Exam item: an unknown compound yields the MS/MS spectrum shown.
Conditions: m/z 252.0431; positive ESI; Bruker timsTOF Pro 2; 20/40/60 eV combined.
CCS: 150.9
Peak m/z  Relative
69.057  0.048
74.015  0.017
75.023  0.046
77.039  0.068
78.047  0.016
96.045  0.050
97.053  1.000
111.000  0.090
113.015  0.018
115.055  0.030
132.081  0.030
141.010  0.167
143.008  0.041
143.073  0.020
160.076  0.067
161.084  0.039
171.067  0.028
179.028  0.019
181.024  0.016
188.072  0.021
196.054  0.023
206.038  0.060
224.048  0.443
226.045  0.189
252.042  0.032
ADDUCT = [M+H-H2O]+
FORMULA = C12H12ClNO4
SMILES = C1(NC(=O)COc2ccccc2Cl)(C(=O)O)CC1
